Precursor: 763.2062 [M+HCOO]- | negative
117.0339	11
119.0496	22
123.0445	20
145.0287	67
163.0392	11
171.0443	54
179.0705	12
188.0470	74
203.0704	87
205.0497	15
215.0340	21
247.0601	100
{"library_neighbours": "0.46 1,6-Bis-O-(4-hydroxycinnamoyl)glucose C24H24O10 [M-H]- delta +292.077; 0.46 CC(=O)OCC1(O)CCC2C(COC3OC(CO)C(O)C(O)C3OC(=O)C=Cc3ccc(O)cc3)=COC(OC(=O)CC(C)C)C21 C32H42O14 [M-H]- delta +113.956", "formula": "C34H38O17", "fragments": "247.0601 C13H11O5-; 215.0340 C12H7O4-; 205.0497 C11H9O4-; 203.0704 C12H11O3-; 188.0470 C11H8O3-; 171.0443 C11H7O2-; 145.0287 C9H5O2-; 119.0496 C8H7O-", "diagnostic_ions": "163.0392 = coumarate", "class": "Organic oxygen compounds / Organooxygen compounds", "smiles": "COc1cc(-c2c(C)cc(OC3OC(CO)C(O)C(O)C3O)cc2OC2OC(CO)C(O)C(O)C2OC(=O)C=Cc2ccc(O)cc2)oc(=O)c1", "name": "Aloenin B", "main_genus": "Aloe", "instrument": "Orbitrap ID-X", "collision_energy": "NCE 60%"}
